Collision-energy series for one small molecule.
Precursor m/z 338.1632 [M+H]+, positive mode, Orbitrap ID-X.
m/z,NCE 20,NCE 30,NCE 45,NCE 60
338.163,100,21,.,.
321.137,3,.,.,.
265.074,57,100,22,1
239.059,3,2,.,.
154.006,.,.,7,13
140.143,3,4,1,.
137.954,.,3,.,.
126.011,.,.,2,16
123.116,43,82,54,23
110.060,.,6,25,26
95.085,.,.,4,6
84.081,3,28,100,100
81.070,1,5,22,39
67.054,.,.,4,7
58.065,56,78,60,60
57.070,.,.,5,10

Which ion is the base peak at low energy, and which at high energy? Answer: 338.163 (C17H25ClN3O2+) and 84.081 (C5H10N+), respectively.
Fragments: 265.074 C13H14ClN2O2+, 154.006 C7H5ClNO+, 126.011 C6H5ClN+, 123.116 C9H15+, 110.060 C6H8NO+, 84.081 C5H10N+, 81.070 C6H9+, 58.065 C3H8N+
Formula: C17H24ClN3O2
Smiles: CC1(C)CC(NC(=O)C(=O)Nc2ccc(Cl)cc2)CC(C)(C)N1
